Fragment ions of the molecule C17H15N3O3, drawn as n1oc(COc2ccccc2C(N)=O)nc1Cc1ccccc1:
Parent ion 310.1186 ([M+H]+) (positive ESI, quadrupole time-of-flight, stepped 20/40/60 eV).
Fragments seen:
MINOR (up to 5%): [160.0398 [C9H6NO2+], 131.0608 [C8H7N2+], 77.0391 [C6H5+]]
MODERATE (5 to 30%): [293.0940 [C17H13N2O3+], 146.0609, 104.0501 [C7H6N+], 121.0288 [C7H5O2+], 102.0343 [C7H4N+]]
MAJOR (over 30%): [91.0548 [C7H7+], 117.0577, 145.0763 [C9H9N2+], 132.0447 [C8H6NO+]]
